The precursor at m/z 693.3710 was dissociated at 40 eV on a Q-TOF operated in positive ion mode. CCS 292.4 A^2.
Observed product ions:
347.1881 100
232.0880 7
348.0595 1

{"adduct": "[2M+H]+", "neutral_mass": "346.1805", "formula": "C18H23FN4O2", "groups": "urea; benzene ring; imidazole; aryl fluoride", "name": "1-{[3-fluoro-4-(2-methyl-1H-imidazol-1-yl)phenyl]methyl}-3-[1-(oxolan-2-yl)ethyl]urea", "smiles": "Cc1nccn1-c1ccc(CNC(=O)NC(C)C2CCCO2)cc1F"}
